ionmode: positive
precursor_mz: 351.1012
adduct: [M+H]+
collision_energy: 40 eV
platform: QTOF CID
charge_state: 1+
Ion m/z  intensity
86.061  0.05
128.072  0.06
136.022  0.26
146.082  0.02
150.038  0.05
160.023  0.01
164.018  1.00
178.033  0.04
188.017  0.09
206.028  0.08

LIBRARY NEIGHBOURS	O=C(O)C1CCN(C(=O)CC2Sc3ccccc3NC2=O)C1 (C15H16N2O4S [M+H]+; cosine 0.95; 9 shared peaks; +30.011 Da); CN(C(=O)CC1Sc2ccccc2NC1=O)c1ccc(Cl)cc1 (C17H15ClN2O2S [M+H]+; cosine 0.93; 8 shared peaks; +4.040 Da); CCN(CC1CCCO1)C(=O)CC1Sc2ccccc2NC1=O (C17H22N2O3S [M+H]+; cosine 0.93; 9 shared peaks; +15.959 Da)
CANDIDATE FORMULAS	C16H18N2O5S (+0.8 ppm), C11H25Cl2N2O4P (+2.9 ppm), C14H17F3N2O3S (+7.8 ppm); 111 CHNOPSFCl formulas within 10 ppm
FORMULA	C16H18N2O5S
SMILES	O=C(O)CC1CN(C(=O)CC2Sc3ccccc3NC2=O)CCO1
